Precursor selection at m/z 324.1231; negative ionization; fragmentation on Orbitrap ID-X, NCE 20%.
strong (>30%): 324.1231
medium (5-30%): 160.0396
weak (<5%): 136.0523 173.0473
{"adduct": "[M-H]-", "formula": "C19H19NO4", "smiles": "COc1ccc(CCNc2cc(=O)oc3ccccc23)cc1OC"}
